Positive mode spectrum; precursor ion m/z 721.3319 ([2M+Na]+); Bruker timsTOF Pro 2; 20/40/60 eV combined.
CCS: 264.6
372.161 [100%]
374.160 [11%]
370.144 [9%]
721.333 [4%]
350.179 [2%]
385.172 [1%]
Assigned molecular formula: C19H27NO3S.
